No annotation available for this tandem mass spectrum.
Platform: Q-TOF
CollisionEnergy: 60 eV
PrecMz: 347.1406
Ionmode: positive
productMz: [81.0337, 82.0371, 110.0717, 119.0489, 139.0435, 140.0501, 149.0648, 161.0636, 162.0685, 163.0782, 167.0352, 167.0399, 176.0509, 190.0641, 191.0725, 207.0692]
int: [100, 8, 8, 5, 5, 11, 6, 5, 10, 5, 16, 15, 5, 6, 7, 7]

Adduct [M+H]+ -> M = 347.1406 - 1.0073 = 346.1333 Da
Elemental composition C18H19FN2O4 (+1.3 ppm, RDBE 10), picked from 80 formulas within 10 ppm.
Here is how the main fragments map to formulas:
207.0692 C11H10FNO2+, loss of C7H10NO2
176.0509 C10H7FNO+, loss of C8H13NO3
167.0399 C8H6FNO2+, loss of C10H14NO2
161.0636 C10H8FN+, loss of C8H12NO4
149.0648 C9H8FN+, loss of C9H12NO4
140.0501 C7H7FNO+, loss of C11H13NO3
81.0337 C5H5O+, loss of C13H15FN2O3
The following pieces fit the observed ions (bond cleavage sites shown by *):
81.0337 *Cc1ccco1
Annotation: COc1cc(F)ccc1N(C)C(=O)C1CC(=O)N(Cc2ccco2)C1, C18H19FN2O4
